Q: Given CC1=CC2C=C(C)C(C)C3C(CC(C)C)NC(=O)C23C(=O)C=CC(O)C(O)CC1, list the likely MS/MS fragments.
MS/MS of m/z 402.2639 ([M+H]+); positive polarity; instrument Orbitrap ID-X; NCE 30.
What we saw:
ABUNDANT (30-100%) at m/z 138.0912,166.0863,206.1177,300.1963,366.2433,384.2541,402.2639.
LESS ABUNDANT (5-30%) at m/z 338.2484.
